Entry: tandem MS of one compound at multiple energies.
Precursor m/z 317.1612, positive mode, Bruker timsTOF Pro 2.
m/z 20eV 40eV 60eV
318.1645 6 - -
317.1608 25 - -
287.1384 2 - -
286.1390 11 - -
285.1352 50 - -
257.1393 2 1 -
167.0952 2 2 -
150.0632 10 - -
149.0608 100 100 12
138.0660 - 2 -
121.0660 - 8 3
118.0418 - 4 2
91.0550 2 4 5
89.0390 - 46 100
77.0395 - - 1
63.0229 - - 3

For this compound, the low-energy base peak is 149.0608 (C9H9O2+) and the high-energy base peak is 89.0390 (C7H5+).
Give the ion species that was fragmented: [M+H]+
Formula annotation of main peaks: 285.1352 C15H17N4O2+; 149.0608 C9H9O2+; 89.0390 C7H5+
Elemental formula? C16H20N4O3
Predicted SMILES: COCc1ccc(C(=O)N2CCCC(c3nc(=O)[nH][nH]3)C2)cc1
